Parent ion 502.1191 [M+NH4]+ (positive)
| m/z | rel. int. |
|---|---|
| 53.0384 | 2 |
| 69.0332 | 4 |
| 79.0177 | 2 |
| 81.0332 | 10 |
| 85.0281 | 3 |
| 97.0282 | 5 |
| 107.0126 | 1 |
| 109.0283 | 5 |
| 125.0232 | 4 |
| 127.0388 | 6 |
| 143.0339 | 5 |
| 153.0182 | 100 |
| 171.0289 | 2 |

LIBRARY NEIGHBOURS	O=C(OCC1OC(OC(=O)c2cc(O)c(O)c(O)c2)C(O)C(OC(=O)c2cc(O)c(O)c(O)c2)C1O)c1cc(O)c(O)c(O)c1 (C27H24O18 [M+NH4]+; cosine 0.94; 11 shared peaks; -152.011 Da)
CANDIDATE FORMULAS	C20H20O14 (-0.1 ppm), C18H23Cl2F5O5 (+2.1 ppm), C18H24F3N2O4PS2 (-3.0 ppm), C19H24ClF3N2O3S2 (-3.4 ppm); 254 CHNOPSFCl formulas within 5 ppm
FORMULA	C20H20O14
PRECURSOR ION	C20H24NO14+
CLASS	Tannins
NP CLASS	Shikimates and Phenylpropanoids / Phenolic acids (C6-C1) / Gallotannins
SMILES	O=C(OCC1OC(OC(=O)c2cc(O)c(O)c(O)c2)C(O)C(O)C1O)c1cc(O)c(O)c(O)c1
REPORTED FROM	Phyllanthus emblica, Terminalia chebula, Vachellia tortilis and others
INSTRUMENT	Orbitrap ID-X
COLLISION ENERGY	NCE 60%
